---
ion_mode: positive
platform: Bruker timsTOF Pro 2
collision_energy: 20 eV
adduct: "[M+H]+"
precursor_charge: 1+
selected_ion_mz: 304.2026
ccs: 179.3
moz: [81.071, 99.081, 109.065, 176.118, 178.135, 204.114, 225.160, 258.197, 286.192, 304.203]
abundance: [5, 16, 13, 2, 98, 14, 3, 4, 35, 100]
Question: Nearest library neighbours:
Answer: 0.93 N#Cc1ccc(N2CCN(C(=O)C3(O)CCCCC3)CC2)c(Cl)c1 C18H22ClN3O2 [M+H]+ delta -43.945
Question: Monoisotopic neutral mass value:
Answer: 303.1947
Question: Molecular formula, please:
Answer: C17H25N3O2
Question: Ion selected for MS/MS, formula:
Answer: C17H26N3O2+
Question: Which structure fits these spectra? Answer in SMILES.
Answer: n1ccc(CN2CCN(C(=O)C3(O)CCCCC3)CC2)cc1
Question: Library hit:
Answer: 1-{4-[(pyridin-4-yl)methyl]piperazine-1-carbonyl}cyclohexan-1-ol
